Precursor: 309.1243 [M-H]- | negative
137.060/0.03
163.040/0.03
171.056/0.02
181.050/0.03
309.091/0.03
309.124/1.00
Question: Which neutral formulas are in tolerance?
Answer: C18H18N2O3 (-0.5 ppm), C12H19N6O2P (+2.8 ppm), C11H24ClN4O2P (-3.1 ppm), C15H19FN2O4 (-4.2 ppm), C11H15FN8O2 (+4.4 ppm); 20 CHNOPSFCl formulas within 5 ppm
Question: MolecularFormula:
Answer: C18H18N2O3
Question: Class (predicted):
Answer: Organic oxygen compounds > Organooxygen compounds
Question: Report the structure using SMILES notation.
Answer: c1c(CC)c(O)cc(O)c1C(=O)Cc1nc2ccccc2n1C
Question: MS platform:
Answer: Orbitrap ID-X
Question: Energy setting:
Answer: 20% (normalized)
